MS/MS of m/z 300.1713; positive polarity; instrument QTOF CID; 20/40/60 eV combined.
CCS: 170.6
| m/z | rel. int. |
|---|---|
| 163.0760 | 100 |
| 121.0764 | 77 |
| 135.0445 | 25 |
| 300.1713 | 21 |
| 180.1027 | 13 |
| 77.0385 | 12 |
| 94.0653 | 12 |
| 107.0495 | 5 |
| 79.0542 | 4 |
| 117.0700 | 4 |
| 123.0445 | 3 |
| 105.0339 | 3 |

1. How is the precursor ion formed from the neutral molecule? [M+H]+
2. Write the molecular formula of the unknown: C17H21N3O2
3. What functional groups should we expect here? secondary amine; benzene ring; pyrazole
4. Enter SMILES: c1cc(CNC2CCCc3cn[nH]c32)c2c(c1)OCCCO2
5. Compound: N-[(3,4-dihydro-2H-1,5-benzodioxepin-6-yl)methyl]-4,5,6,7-tetrahydro-1H-indazol-7-amine
